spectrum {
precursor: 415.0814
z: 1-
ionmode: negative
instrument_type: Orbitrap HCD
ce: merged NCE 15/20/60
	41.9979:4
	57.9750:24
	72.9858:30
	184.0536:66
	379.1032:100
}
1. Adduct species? [M+Cl]-
2. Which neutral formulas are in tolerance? C17H18F2N4O2S (+0.4 ppm), C19H22ClFN2OS (-1.4 ppm), C13H21ClF4N2O4 (-1.6 ppm); 71 CHNOPSFCl formulas within 5 ppm
3. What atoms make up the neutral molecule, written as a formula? C17H18F2N4O2S
4. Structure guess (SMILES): O=C(Nc1nnc(C2CCOCC2)s1)NC1CC1c1c(F)cccc1F
